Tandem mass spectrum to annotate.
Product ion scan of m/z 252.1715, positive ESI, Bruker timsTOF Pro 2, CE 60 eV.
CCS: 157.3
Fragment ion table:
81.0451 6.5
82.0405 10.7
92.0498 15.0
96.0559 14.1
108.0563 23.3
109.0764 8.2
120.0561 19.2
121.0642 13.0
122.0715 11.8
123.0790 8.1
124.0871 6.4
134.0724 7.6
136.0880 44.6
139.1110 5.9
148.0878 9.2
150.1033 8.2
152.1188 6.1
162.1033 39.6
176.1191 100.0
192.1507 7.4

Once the [M+H]+ adduct is accounted for, M = 252.1715 - 1.0073 = 251.1642 Da.
Formula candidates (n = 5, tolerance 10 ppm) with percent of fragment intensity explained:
C10H22FN3O3 -1.2 ppm, 66%
C11H26NO3P -3.2 ppm, 88%
C13H21N3O2 +3.4 ppm, 100%
C12H26ClNO2 -3.9 ppm, 74%
C8H22ClN7 +6.8 ppm, 25%
The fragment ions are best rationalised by C13H21N3O2 (delta +3.4 ppm, RDBE 5).
Can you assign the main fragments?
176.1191 C10H14N3+, loss of C3H8O2
162.1033 C9H12N3+, loss of C4H10O2
136.0880 C7H10N3+, loss of C6H12O2
120.0561 C6H6N3+, loss of C7H16O2
108.0563 C5H6N3+, loss of C8H16O2
Proposed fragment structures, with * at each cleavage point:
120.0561 *c1nnc(C(C)(C)C)n1*
The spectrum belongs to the C13H21N3O2 compound n1nc2n(c1C(C)(C)C)CCC(C(=O)OC)CC2.
